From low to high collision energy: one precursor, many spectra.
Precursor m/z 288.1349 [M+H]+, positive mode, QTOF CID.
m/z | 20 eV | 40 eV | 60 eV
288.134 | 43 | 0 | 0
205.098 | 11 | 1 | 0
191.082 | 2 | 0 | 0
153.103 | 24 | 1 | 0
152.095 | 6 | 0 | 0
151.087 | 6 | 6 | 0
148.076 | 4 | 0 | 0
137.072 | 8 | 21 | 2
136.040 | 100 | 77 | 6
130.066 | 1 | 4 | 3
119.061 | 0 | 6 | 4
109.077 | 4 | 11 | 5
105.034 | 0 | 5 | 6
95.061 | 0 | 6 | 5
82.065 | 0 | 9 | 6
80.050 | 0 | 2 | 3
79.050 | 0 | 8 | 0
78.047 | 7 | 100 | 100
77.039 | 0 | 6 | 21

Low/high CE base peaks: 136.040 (C7H6NO2+) / 78.047 (C6H6+).
Elemental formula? C15H17N3O3. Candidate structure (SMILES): Cc1cc(CN(Cc2ccccc2[N+](=O)[O-])C2CC2)no1. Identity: N-[(5-methyl-1,2-oxazol-3-yl)methyl]-N-[(2-nitrophenyl)methyl]cyclopropanamine.
